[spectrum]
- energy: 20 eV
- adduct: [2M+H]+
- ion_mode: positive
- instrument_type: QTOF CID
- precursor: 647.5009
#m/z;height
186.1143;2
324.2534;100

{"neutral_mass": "323.2460", "precursor_ion": "C38H67N2O6+", "formula": "C19H33NO3", "groups": "amide", "smiles": "C12CCOCC1COC2C(=O)N(C)C1CCC(C(C)(C)C)CC1", "name": "N-(4-tert-butylcyclohexyl)-N-methyl-hexahydro-1H-furo[3,4-c]pyran-1-carboxamide"}
